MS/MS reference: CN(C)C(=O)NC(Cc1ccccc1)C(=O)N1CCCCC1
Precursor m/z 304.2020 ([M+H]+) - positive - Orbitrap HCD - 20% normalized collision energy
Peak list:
191.118	100	C11H15N2O+
219.113	55	C12H15N2O2+
86.096	31	C5H12N+
72.045	5	C3H6NO+
259.144	4	C15H19N2O2+
